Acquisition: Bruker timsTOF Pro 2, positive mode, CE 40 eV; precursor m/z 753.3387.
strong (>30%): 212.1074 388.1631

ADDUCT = [2M+Na]+
FORMULA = C21H23N3O3
SMILES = CN(Cc1noc(C2CCOCC2)n1)c1ccccc1Oc1ccccc1
NAME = N-methyl-N-{[5-(oxan-4-yl)-1,2,4-oxadiazol-3-yl]methyl}-2-phenoxyaniline
